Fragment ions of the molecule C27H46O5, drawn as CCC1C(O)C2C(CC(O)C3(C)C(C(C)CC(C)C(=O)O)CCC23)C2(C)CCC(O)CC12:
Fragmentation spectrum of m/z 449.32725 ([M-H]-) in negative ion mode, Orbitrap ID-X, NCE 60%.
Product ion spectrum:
<MZ>57.03397 71.04970 97.06523 123.08074 125.09631 237.22130 243.17374 275.23715 293.24646 329.24625 331.26239 383.29498 385.30914 431.31482 447.30814 449.32520</MZ>
<rel>51 48 90 123 79 102 68 52 168 72 219 76 361 114 64 1000</rel>
<annotation>"C3H5O-" "C4H7O-" "C6H9O-" "C8H11O-" "C8H13O-" "C16H29O-" "C17H23O-" "C19H31O-" "C19H33O2-" "C22H33O2-" "C22H35O2-" "C26H39O2-" "C26H41O2-" "C27H43O4-" "" "C27H45O5-"</annotation>
